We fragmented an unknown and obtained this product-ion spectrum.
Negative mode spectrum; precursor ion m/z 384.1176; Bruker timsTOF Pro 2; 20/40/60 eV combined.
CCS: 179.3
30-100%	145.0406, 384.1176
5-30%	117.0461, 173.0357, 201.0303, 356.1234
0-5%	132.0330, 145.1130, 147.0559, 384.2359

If [M-H]- is correct, the neutral compound is 384.1176 + 1.0073 = 385.1249 Da.
Formula: C17H18F3N3O4, -0.2 ppm, RDBE 9 (one of 122 candidates at 10 ppm).
Here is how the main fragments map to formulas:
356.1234 C16H17F3N3O3-, loss of carbon monoxide (CO)
201.0303 C10H5N2O3-, loss of C7H12F3NO
173.0357 C9H5N2O2-, loss of C8H12F3NO2
145.0406 C8H5N2O-, loss of C9H12F3NO3
117.0461 C7H5N2-, loss of C10H12F3NO4
The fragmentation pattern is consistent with c12ccccc1[nH]c(=O)c(=O)n2CC(=O)N1CC(C)OC(CC(F)(F)F)C1, formula C17H18F3N3O4.
